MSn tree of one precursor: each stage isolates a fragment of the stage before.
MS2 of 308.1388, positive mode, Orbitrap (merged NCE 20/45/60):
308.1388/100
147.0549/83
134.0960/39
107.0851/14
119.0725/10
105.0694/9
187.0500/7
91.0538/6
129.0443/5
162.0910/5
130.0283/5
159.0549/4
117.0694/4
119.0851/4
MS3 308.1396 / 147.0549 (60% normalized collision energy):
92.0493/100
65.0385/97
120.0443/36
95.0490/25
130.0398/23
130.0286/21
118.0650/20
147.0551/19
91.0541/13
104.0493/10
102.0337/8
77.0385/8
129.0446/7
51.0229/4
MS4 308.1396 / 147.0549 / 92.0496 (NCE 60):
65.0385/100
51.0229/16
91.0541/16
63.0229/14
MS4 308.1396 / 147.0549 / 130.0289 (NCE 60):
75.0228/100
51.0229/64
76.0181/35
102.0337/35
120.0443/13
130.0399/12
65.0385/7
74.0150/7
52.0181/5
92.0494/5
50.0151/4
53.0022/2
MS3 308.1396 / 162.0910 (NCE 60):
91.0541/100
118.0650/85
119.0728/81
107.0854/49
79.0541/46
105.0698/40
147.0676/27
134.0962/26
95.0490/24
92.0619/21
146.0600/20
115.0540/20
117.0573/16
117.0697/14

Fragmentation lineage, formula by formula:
C18H18N3O2+, minus C10H11NO gives C8H7N2O+, minus C2HNO gives C6H6N+
C18H18N3O2+, minus C10H11NO gives C8H7N2O+, minus H3N gives C8H4NO+
C18H18N3O2+, minus C8H6N2O gives C10H12NO+
What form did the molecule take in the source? [M+H]+. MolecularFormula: C18H17N3O2. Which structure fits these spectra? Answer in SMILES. Cc1ccc(C)c(NC(=O)Cn2cnc3ccccc3c2=O)c1.
